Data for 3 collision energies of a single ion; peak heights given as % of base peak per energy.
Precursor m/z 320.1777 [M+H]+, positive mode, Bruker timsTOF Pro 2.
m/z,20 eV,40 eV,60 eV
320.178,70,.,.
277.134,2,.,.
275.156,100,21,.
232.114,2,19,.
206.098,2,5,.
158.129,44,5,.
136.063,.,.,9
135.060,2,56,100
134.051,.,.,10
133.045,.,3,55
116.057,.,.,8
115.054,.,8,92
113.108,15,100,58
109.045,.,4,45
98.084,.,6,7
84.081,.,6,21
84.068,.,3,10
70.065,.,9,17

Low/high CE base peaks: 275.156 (C16H20FN2O+) / 135.060 (C9H8F+).
1. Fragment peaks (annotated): 275.156 C16H20FN2O+; 232.114 C14H15FNO+; 158.129 C7H16N3O+; 135.060 C9H8F+; 133.045 C9H6F+; 115.054 C9H7+; 113.108 C6H13N2+; 109.045 C7H6F+
2. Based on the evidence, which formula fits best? C17H22FN3O2
3. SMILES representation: CC(C(N)=O)N1CCN(C(=O)CC=Cc2cccc(F)c2)CC1
